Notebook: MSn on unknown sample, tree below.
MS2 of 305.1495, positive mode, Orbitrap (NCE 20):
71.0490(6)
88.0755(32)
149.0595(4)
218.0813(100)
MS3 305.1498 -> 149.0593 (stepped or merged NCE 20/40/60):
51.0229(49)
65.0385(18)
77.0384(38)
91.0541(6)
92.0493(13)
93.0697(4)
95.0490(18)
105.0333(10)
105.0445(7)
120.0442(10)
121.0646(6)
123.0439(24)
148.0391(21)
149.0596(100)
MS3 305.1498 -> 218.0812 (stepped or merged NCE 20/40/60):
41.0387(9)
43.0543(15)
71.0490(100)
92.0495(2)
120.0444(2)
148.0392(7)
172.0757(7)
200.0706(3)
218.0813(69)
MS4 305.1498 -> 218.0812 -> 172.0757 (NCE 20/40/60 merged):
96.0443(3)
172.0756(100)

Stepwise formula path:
C16H21N2O4+ -(C4H9NO)-> C12H12NO3+ -(CH2O2)-> C11H10NO+
{"adduct": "[M+H]+", "formula": "C16H20N2O4", "smiles": "O=C(Nc1ccccc1C(=O)N1CCOCC1)C1CCCO1"}
